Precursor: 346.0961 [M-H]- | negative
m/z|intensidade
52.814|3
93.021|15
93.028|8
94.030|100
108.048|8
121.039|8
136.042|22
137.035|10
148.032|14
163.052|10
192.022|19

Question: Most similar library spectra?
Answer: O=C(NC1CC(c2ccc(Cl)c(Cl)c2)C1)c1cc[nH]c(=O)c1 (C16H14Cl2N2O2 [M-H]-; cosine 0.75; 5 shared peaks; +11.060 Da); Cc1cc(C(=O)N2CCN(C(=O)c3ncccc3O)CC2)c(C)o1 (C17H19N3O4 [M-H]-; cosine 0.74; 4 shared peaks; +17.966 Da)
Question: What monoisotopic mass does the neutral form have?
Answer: 347.1037
Question: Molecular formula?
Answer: C17H18ClN3O3
Question: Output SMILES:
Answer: COc1ccc(Cl)cc1N1CCC(NC(=O)c2cc[nH]c(=O)c2)C1
Question: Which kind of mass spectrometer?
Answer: Bruker timsTOF Pro 2
Question: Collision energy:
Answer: 60 eV
Question: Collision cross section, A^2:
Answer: 192.0
